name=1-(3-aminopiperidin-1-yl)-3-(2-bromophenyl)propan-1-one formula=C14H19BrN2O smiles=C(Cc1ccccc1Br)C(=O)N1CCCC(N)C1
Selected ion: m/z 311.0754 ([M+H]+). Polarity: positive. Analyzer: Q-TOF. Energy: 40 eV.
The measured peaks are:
mass	abundance	ion
84.082	100	C5H10N+
182.981	51	C8H8Br+
104.063	28	C8H8+
168.965	12	C7H6Br+
103.056	4	C8H7+
294.049	3	C14H17BrNO+
CCS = 157.5
